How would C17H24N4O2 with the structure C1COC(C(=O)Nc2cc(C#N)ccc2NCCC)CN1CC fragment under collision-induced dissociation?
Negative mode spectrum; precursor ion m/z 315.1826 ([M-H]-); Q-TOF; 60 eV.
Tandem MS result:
+++ over 30% | 131.049,132.057,142.041,158.037,170.072
++ 5 to 30% | 155.050,157.027,168.056
